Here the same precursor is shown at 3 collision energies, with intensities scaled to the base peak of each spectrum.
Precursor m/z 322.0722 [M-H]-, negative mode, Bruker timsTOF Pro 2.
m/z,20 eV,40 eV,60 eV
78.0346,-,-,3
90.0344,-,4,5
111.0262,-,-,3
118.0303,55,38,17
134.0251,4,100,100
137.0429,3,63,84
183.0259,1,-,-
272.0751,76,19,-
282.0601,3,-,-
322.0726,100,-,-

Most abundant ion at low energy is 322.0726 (C16H14F2NO2S-); at high energy it is 134.0251 (C7H4NO2-).
What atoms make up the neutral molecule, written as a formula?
C16H15F2NO2S
Propose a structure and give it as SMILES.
O=C(Nc1ccccc1OC(F)F)c1cc2c(s1)CCCC2
